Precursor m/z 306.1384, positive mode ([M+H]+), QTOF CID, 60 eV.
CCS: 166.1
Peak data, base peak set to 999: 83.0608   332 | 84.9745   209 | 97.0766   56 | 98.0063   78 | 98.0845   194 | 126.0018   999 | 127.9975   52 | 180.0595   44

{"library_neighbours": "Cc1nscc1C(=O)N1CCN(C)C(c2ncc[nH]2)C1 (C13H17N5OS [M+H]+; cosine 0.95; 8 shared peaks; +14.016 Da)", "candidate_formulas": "C14H19N5OS (+0.3 ppm), C13H23NO5S (+4.7 ppm), C15H20N3O2P (+5.9 ppm), C8H21F2N5O3S (-7.2 ppm), C10H21F2NO7 (+8.2 ppm); 27 CHNOPSFCl formulas within 10 ppm", "formula": "C14H19N5OS", "fragments": "126.0018 C5H4NOS+; 98.0845 C5H10N2+; 83.0608 C4H7N2+", "groups": "amide, tertiary amine, piperazine, imidazole", "name": "1-methyl-4-(3-methyl-1,2-thiazole-4-carbonyl)-2-(1-methyl-1H-imidazol-2-yl)piperazine", "smiles": "Cc1nscc1C(=O)N1CCN(C)C(c2nccn2C)C1"}
